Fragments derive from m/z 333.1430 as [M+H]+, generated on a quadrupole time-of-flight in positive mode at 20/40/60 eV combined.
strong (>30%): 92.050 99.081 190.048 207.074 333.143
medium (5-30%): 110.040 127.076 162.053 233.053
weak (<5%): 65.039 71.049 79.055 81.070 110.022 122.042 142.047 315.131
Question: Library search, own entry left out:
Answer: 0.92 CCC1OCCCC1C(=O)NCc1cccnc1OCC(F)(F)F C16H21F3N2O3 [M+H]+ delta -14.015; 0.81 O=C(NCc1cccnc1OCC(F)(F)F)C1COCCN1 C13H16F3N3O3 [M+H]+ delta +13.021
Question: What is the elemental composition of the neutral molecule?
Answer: C15H19F3N2O3
Question: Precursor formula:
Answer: C15H20F3N2O3+
Question: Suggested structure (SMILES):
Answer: CC1OCCCC1C(=O)NCc1cccnc1OCC(F)(F)F
